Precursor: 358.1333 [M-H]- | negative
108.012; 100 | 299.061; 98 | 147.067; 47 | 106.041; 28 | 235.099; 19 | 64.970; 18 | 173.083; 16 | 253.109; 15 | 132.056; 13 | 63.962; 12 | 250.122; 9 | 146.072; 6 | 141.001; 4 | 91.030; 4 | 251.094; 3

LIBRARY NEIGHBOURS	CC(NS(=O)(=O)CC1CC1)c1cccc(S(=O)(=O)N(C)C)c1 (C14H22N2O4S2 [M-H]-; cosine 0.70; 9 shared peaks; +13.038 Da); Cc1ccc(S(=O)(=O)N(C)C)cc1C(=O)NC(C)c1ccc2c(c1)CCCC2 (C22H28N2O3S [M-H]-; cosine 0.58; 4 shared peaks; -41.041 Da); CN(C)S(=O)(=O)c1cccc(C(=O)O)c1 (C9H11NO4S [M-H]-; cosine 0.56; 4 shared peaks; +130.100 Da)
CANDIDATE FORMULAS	C14H19F2N5O4 (+0.2 ppm), C15H23FN3O4P (-1.2 ppm), C17H21N5O2S (-2.8 ppm), C17H18FN5O3 (+3.4 ppm), C13H24ClF2N3O4 (-4.9 ppm); 33 CHNOPSFCl formulas within 5 ppm
FORMULA	C17H21N5O2S
SMILES	Cc1cc2c(NC(C)c3cccc(S(=O)(=O)N(C)C)c3)nccn2n1
INSTRUMENT	Orbitrap ID-X
COLLISION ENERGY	45% (normalized)
